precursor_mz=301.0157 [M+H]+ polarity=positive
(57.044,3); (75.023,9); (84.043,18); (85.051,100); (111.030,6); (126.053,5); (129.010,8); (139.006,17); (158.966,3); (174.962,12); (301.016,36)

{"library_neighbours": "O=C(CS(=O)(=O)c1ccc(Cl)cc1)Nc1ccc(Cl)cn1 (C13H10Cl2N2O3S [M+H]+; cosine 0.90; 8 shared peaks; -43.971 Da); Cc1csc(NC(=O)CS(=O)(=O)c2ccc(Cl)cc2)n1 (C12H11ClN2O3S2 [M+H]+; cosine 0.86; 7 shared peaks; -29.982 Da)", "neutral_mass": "300.0084", "formula": "C10H9ClN4O3S", "precursor_ion": "C10H10ClN4O3S+", "fragments": "174.962 C6H4ClO2S+; 85.051 C2H5N4+; 84.043 C2H4N4+", "smiles": "O=C(CS(=O)(=O)c1ccc(Cl)cc1)Nc1ncn[nH]1", "name": "2-[(4-chlorophenyl)sulfonyl]-N-(1H-1,2,4-triazol-3-yl)acetamide", "instrument": "Orbitrap ID-X, MSn scans merged into one pseudo-MS2", "collision_energy": "NCE 20/30/40/60 merged"}
